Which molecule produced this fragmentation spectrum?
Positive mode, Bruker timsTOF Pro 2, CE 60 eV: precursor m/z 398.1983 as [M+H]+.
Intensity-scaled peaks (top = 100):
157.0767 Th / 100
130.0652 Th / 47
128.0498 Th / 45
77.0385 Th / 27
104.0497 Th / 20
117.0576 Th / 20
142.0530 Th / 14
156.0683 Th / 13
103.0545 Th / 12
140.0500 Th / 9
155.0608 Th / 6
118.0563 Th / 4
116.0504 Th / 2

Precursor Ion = C24H24N5O+
Formula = C24H23N5O
Smiles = CN(Cc1cnn(-c2ccccc2)c1)C(=O)c1cc(C2CC2)nn1-c1ccccc1
